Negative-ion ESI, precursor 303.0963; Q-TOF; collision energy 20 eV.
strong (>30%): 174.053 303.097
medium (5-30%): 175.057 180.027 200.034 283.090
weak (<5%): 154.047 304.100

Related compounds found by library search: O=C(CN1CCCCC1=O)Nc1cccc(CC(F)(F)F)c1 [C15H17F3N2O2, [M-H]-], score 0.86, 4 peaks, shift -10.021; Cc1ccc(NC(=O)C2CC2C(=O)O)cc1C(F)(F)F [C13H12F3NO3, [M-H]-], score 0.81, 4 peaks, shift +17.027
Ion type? [M-H]-
Neutral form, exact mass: 304.1035
Formulas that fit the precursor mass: C13H15F3N2O3 (+0.3 ppm), C9H17N6O4P (-4.3 ppm), C13H21ClN2O2S (+7.7 ppm), C11H12F4N6 (-7.8 ppm); 48 CHNOPSFCl formulas within 10 ppm
Elemental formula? C13H15F3N2O3
What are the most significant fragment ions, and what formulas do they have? 200.034 C9H5F3NO-; 180.027 C9H4F2NO-; 174.053 C8H7F3N-
Lost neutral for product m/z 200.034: C4H9NO2
What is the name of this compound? N-(2-hydroxyethyl)-N-methyl-N'-[3-(2,2,2-trifluoroethyl)phenyl]ethanediamide
What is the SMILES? C(=O)(Nc1cccc(CC(F)(F)F)c1)C(=O)N(C)CCO
